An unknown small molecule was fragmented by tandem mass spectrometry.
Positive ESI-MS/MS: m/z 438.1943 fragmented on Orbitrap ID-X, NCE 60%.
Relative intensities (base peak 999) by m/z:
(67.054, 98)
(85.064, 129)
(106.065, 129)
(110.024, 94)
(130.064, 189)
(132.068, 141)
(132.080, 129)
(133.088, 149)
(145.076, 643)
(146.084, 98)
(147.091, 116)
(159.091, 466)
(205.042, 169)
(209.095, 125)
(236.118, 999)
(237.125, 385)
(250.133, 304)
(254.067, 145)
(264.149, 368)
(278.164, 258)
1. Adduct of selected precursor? [M+H]+
2. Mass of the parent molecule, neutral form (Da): 437.1885
3. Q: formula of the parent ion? C23H28N5O2S+
4. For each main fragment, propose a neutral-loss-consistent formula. 159.091 C10H11N2+, 147.091 C9H11N2+, 146.084 C9H10N2+, 145.076 C9H9N2+, 132.068 C8H8N2+, 130.064 C9H8N+, 106.065 C7H8N+
5. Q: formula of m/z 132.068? C8H8N2+
6. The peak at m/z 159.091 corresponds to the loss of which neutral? C13H17N3O2S
7. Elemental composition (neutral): C23H27N5O2S
8. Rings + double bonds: 13
9. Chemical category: Benzene and substituted derivatives / Sulfanilides
10. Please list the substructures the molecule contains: aniline nitrogen; sulfonamide; benzene ring; imidazole; pyrazole
11. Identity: 1-ETHYL-N-{3-[2-(1-PROPYL-1H-1,3-BENZODIAZOL-2-YL)ETHYL]PHENYL}-1H-PYRAZOLE-4-SULFONAMIDE
12. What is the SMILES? CCCn1c(CCc2cccc(NS(=O)(=O)c3cnn(CC)c3)c2)nc2ccccc21
